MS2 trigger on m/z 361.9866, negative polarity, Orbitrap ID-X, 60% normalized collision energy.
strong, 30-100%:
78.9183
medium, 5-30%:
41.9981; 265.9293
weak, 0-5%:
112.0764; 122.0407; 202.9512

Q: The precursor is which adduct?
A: [M-H]-
Q: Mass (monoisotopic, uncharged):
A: 362.9940
Q: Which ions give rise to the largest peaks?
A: 265.9293 C7H6BrFNO2S-; 78.9183 Br-; 41.9981 CNO-
Q: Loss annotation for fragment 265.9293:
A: C6H8O
Q: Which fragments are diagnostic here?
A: 78.9183 = bromide; 41.9981 = cyanate
Q: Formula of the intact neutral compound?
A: C13H15BrFNO3S
Q: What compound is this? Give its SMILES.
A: Cc1cc(S(=O)(=O)NC(=O)C2CC2(C)C)cc(Br)c1F
